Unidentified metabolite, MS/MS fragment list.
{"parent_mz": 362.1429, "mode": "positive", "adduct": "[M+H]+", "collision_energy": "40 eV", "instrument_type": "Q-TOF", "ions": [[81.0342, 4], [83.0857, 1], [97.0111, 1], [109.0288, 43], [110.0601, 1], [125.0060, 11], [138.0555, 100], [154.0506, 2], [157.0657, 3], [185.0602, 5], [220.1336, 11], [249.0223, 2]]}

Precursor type [M+H]+; M(neutral) = 362.1429 - 1.0073 = 361.1356 Da.
Mass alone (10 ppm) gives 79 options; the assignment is C19H23NO4S, error +2.3 ppm, RDBE 9.
Identify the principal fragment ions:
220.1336 C13H18NO2+, loss of C6H6O2S
185.0602 C12H9O2+, loss of C7H15NO2S
138.0555 C7H8NO2+, loss of C12H16O2S
125.0060 C6H5OS+, loss of C13H19NO3
109.0288 C6H5O2+, loss of C13H19NO2S
Pieces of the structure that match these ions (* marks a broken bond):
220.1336 *Cc1ccoc1C(=O)N(C)C1CCCCC1
138.0555 *Cc1ccoc1C(=O)N(*)C
109.0288 *Cc1ccoc1C(*)=O
Formula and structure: C19H23NO4S; CN(C(=O)c1occc1CS(=O)(=O)c1ccccc1)C1CCCCC1
